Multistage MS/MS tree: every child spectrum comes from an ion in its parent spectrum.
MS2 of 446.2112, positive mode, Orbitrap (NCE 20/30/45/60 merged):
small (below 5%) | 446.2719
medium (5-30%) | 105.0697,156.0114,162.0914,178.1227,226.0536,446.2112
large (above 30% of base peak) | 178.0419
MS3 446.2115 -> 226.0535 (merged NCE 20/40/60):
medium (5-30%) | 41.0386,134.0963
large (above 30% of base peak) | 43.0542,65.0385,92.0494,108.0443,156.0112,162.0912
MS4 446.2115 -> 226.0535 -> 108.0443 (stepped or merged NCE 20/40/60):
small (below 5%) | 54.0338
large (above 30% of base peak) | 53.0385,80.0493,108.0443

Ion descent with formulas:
C23H32N3O4S+ -(C13H20N2O)-> C10H12NO3S+
1. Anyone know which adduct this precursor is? [M+H]+
2. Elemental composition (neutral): C23H31N3O4S
3. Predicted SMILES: CC(C)C(=O)Nc1ccc(S(=O)(=O)NCCCN2CCOC(c3ccccc3)C2)cc1
